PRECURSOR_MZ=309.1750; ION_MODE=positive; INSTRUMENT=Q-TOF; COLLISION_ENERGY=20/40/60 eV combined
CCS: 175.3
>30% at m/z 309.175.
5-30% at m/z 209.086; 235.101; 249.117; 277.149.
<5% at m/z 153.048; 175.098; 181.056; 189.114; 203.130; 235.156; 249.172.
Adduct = [M+H]+
Neutral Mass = 308.1671
Precursor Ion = C15H25N4OS+
Fragments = 277.149 C14H21N4S+; 249.117 C12H17N4S+; 209.086 C9H13N4S+
Neutral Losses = CH4O (methanol) to 277.149
Formula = C15H24N4OS
Rdbe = 6
Groups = methoxy, aniline nitrogen, thioether, piperidine, pyrimidine
Smiles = COC1CN(c2cc(N3CCSCC3)ncn2)CCC1C
